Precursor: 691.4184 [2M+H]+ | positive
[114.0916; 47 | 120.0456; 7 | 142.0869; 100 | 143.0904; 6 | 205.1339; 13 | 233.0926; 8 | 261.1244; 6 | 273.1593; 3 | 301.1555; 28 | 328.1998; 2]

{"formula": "C19H27N3O3", "fragments": "301.1555 C17H21N2O3+, 261.1244 C14H17N2O3+, 233.0926 C12H13N2O3+, 205.1339 C12H17N2O+, 142.0869 C7H12NO2+, 120.0456 C7H6NO+, 114.0916 C6H12NO+", "name": "N'-[4-(cyclopentylcarbamoyl)phenyl]-N-ethylpentanediamide", "smiles": "CCNC(=O)CCCC(=O)Nc1ccc(C(=O)NC2CCCC2)cc1", "instrument": "Bruker timsTOF Pro 2", "collision_energy": "60 eV", "ccs": "273.4"}
